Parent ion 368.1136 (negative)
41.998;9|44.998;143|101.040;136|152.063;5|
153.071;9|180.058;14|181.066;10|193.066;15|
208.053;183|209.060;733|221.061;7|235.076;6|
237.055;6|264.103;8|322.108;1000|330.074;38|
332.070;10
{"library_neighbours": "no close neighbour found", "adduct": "[M+HCOO]-", "candidate_formulas": "C11H21N3O6S (+0.9 ppm), C19H17NO4 (-1.1 ppm), C20H18FNS (+3.1 ppm); 27 CHNOPSFCl formulas within 5 ppm", "formula": "C19H17NO4", "class": "Phenylpropanoids and polyketides / 2-arylbenzofuran flavonoids", "smiles": "O=C(c1c(-c2ccccc2)oc2ccc(O)cc12)N1CCOCC1", "instrument": "Orbitrap ID-X, MSn scans merged into one pseudo-MS2", "collision_energy": "merged NCE 15/20/40/60"}
